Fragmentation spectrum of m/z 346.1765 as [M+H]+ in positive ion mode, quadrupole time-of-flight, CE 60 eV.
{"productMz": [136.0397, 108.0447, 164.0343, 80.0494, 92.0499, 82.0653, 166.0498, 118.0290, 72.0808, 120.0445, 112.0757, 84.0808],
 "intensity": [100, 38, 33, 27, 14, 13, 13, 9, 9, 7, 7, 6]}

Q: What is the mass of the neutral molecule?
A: 345.1689
Q: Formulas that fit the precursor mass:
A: C18H23N3O4 (+1.1 ppm), C13H24ClN7O2 (+3.5 ppm), C12H25F2N3O6 (-5.6 ppm), C9H28N7O3PS (-5.7 ppm), C10H24FN5O7 (+9.4 ppm); 47 CHNOPSFCl formulas within 10 ppm
Q: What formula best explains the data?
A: C18H23N3O4
Q: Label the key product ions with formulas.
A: 164.0343 C8H6NO3+, 136.0397 C7H6NO2+, 108.0447 C6H6NO+, 92.0499 C6H6N+, 80.0494 C5H6N+
Q: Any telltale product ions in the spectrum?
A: 84.0808 = tetrahydropyridinium (piperidine type)
Q: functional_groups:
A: carboxylic acid, amide, pyridine, piperidine, pyrrolidine
Q: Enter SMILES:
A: Cc1ncc(C(=O)O)cc1C(=O)N1CCC(C(=O)N2CCCC2)CC1
